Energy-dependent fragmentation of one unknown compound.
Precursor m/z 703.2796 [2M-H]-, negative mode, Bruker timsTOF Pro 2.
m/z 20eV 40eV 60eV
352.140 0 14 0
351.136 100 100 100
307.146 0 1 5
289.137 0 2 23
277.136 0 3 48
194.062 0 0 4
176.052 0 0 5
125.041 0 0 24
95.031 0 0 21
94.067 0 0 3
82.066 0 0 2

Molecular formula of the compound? C17H21FN2O5
Suggested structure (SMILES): COc1ccc(F)cc1C(=O)N1CCN(C2(C(=O)O)CCOC2)CC1
